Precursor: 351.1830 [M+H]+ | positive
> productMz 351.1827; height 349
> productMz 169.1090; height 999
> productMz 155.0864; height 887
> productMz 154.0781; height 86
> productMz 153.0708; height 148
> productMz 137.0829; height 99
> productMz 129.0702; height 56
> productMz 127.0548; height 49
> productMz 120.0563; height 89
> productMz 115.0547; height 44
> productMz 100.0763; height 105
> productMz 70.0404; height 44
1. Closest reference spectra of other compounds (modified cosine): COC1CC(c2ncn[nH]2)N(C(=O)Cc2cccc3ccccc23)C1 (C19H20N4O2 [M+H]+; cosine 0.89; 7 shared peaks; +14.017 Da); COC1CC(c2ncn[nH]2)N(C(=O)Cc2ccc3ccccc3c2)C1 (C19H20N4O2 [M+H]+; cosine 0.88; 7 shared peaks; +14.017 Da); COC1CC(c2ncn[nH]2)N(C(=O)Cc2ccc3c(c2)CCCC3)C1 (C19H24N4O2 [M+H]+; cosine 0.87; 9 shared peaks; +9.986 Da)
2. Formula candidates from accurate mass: C19H27ClN2O2 (-1.1 ppm), C20H22N4O2 (+4.1 ppm), C17H32ClO3P (-5.8 ppm), C19H26O6 (+8.0 ppm); 43 CHNOPSFCl formulas within 10 ppm
3. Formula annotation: C20H22N4O2
4. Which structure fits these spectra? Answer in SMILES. c1ccc2cc(C(C)C(=O)N3CC(OC)CC3c3ncn[nH]3)ccc2c1
5. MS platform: Bruker timsTOF Pro 2
6. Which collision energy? stepped 20/40/60 eV
